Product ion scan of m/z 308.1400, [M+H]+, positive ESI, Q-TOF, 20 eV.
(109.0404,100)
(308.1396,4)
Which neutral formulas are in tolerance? C11H22F4NO2P (+1.0 ppm), C12H23Cl2N5 (-1.1 ppm), C18H17N3O2 (+2.1 ppm), C16H22NO3P (-3.3 ppm), C13H23FNO4P (-7.0 ppm); 31 CHNOPSFCl formulas within 10 ppm
Top-ranked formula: C18H17N3O2
Top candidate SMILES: Cc1ccc(Oc2ccccc2NC(=O)c2cnn(C)c2)cc1
